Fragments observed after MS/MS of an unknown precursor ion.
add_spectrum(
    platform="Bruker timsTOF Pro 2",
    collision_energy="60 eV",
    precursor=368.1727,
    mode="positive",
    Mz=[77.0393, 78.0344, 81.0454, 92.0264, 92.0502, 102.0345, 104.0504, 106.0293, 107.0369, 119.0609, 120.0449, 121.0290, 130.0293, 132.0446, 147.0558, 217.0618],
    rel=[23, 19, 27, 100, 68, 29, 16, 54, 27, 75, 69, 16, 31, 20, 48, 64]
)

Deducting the [M+H]+ adduct from the precursor gives 368.1727 - 1.0073 = 367.1654 Da.
Within 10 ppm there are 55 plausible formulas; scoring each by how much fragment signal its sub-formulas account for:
C16H22FN5O4 -0.4 ppm, 100%
C19H21N5O3 +2.7 ppm, 100%
C14H22ClN9O +5.0 ppm, 100%
C13H22N9O2P +5.5 ppm, 100%
C16H25N5O3S -6.5 ppm, 100%
Fragment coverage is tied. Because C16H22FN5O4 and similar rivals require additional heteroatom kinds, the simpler C19H21N5O3 is chosen (+2.7 ppm; RDBE 12).
Candidate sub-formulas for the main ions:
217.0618 C11H9N2O3+, loss of C8H13N3
120.0449 C7H6NO+, loss of C12H16N4O2
119.0609 C7H7N2+, loss of C12H15N3O3
92.0502 C6H6N+, loss of C13H16N4O3
92.0264 C4H2N3+, loss of C15H20N2O3
Everything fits 1-{3-[(5-methyl-1,2,4-oxadiazol-3-yl)methoxy]benzoyl}-2-(1H-pyrazol-4-yl)piperidine, C19H21N5O3, SMILES O=C(c1cccc(OCc2noc(C)n2)c1)N1CCCCC1c1cn[nH]c1.
